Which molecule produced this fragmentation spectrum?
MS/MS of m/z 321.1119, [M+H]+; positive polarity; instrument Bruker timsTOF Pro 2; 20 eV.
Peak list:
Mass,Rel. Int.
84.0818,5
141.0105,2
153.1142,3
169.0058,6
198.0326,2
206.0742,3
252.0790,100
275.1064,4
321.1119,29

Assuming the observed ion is [M+H]+, M is 321.1119 - 1.0073 = 320.1046 Da.
Elemental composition C15H17ClN4O2 (+1.9 ppm, RDBE 9), picked from 69 formulas within 10 ppm.
Interpretation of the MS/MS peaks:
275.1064 C14H16ClN4+, loss of formic acid (or H2O + CO) (CH2O2)
252.0790 C13H15ClNO2+, loss of C2H3N3
169.0058 C8H6ClO2+, loss of C7H12N4
84.0818 C5H10N+, loss of C10H8ClN3O2; tetrahydropyridinium (piperidine type)
The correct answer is 2-(3-chlorophenyl)-2-[3-(1H-1,2,4-triazol-1-yl)piperidin-1-yl]acetic acid, C15H17ClN4O2, SMILES O=C(O)C(c1cccc(Cl)c1)N1CCCC(n2cncn2)C1.
